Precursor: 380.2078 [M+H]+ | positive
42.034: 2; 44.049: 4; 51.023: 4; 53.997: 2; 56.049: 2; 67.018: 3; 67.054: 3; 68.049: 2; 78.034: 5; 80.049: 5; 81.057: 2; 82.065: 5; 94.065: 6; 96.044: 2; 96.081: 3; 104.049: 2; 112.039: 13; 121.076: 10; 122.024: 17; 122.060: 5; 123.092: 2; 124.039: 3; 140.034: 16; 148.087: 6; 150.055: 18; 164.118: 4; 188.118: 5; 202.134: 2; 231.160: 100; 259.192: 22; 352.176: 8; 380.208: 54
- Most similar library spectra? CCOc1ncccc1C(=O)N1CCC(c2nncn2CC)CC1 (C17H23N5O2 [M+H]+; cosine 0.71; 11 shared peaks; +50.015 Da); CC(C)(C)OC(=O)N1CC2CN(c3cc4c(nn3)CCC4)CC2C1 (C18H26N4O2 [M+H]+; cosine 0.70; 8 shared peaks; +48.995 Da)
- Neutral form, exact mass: 379.2008
- Formula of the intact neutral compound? C21H25N5O2
- Fragment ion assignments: 352.176 C19H22N5O2+, 231.160 C13H19N4+, 150.055 C8H8NO2+, 122.024 C6H4NO2+, 121.076 C7H9N2+
- Elucidated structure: CCOc1ncccc1C(=O)N1CC2CN(c3ccc(C4CC4)nn3)CC2C1
- Which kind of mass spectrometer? Orbitrap ID-X, MSn scans merged into one pseudo-MS2
- Which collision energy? merged NCE 20/40/45/60
